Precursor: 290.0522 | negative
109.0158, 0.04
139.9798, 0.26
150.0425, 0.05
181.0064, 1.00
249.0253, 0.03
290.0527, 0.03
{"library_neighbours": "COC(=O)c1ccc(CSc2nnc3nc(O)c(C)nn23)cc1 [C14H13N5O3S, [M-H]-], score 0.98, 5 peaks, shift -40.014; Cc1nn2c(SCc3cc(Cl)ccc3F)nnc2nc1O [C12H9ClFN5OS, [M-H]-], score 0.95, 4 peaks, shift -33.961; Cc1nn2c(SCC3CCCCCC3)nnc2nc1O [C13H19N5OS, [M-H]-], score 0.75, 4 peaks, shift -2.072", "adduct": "[M-H]-", "formula": "C12H10FN5OS", "groups": "thioether, benzene ring, aryl fluoride", "smiles": "Cc1nn2c(SCc3cccc(F)c3)nnc2nc1O", "name": "3-{[(3-fluorophenyl)methyl]sulfanyl}-6-methyl-[1,2,4]triazolo[4,3-b][1,2,4]triazin-7-ol", "instrument": "Bruker timsTOF Pro 2", "collision_energy": "stepped 20/40/60 eV", "ccs": "164.2"}
